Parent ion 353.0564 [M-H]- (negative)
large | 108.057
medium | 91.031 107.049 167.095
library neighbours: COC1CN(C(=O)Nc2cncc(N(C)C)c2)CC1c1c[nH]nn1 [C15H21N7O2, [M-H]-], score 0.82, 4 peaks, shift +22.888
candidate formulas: C15H16Cl2N4O2 (-3.8 ppm), C10H19Cl2F3N4S (-6.4 ppm), C9H15F5N4OS2 (+8.3 ppm); 141 CHNOPSFCl formulas within 10 ppm
formula: C15H16Cl2N4O2
name: 2-(2,3-dichlorophenyl)-N-{[(2R,5S)-5-(1H-1,2,4-triazol-5-yl)oxolan-2-yl]methyl}acetamide
smiles: O=C(Cc1cccc(Cl)c1Cl)NCC1CCC(c2ncn[nH]2)O1
instrument: Bruker timsTOF Pro 2
collision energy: 60 eV
ccs: 183.9
